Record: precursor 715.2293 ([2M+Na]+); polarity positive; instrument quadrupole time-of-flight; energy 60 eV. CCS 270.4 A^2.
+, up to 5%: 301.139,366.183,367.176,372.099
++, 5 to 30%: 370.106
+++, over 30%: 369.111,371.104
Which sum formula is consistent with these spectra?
C17H19ClN4O2
Can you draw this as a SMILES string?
COC(=O)c1ccc(N2CCN(Cc3ccc(Cl)cc3)CC2)nn1
